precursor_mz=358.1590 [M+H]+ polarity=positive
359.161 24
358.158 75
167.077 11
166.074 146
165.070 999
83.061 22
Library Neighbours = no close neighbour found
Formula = C19H23N3O2S
Fragments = 165.070 C13H9+
Smiles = c1cccc2c1-c1ccccc1C2N1CCN(S(=O)(=O)N(C)C)CC1
Instrument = Bruker timsTOF Pro 2
Collision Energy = 20 eV
Ccs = 178.6
